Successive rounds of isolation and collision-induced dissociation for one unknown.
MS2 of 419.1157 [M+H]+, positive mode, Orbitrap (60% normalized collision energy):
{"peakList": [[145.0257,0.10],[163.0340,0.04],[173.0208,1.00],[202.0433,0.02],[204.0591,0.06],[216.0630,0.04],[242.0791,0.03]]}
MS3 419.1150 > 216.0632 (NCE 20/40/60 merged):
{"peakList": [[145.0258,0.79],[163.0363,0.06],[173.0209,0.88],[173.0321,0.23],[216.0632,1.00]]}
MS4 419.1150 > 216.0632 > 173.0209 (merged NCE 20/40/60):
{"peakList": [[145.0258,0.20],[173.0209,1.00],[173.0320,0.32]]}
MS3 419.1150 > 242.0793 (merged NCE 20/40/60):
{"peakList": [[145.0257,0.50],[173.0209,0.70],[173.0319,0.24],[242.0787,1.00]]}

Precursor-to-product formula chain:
C20H18F3N4OS+ -(C10H9N3S)-> C10H9F3NO+ -(C2H5N)-> C8H4F3O+
C20H18F3N4OS+ -(C8H7N3S)-> C12H11F3NO+
formula	C20H17F3N4OS
smiles	O=C(c1ccc(C(F)(F)F)cc1)N1CCN(c2ccc(-c3cccs3)nn2)CC1
